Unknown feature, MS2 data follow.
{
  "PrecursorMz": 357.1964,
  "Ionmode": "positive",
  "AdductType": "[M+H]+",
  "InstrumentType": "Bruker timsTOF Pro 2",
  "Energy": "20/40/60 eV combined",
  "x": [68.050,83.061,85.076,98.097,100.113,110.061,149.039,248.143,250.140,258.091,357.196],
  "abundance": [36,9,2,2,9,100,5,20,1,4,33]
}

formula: C16H28N4O3S
name: 1-[(3,5-dimethyl-1,2-oxazol-4-yl)methyl]-4-[(3-methylpiperidin-1-yl)sulfonyl]piperazine
smiles: Cc1noc(C)c1CN1CCN(S(=O)(=O)N2CCCC(C)C2)CC1
